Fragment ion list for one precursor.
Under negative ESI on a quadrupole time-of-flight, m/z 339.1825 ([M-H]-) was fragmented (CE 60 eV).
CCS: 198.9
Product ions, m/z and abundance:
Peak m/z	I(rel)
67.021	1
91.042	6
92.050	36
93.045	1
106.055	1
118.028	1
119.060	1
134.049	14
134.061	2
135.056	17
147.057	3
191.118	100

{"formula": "C19H24N4O2", "smiles": "c1ccc(NC(=O)C2CCn3cncc3C2)cc1C(=O)NC(C)(C)C"}
